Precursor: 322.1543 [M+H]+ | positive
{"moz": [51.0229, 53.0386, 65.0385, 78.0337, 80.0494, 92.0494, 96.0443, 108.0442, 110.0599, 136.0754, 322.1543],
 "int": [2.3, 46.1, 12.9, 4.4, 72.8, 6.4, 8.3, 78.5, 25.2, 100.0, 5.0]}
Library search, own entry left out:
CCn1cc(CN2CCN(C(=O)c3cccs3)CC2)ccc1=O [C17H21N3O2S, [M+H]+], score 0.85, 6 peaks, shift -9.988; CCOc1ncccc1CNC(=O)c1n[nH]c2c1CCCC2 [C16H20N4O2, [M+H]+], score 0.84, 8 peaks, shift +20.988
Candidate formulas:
C14H20ClN7 (+0.5 ppm), C19H19N3O2 (-2.2 ppm), C13H24ClF4NO (-3.8 ppm), C12H24FN5S2 (+4.1 ppm); 16 CHNOPSFCl formulas within 5 ppm
Provide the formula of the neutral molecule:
C19H19N3O2
Note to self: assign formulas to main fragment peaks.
136.0754 C8H10NO+, 110.0599 C6H8NO+, 108.0442 C6H6NO+, 96.0443 C5H6NO+, 80.0494 C5H6N+
Double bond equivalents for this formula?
12
Deduced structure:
CCOc1ncccc1CN(C)C(=O)c1ccc2ccccc2n1
Exam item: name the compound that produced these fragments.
N-[(2-ETHOXYPYRIDIN-3-YL)METHYL]-N-METHYLQUINOLINE-2-CARBOXAMIDE
Which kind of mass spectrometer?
Orbitrap ID-X, MSn scans merged into one pseudo-MS2
Energy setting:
NCE 15/20/40/60 merged
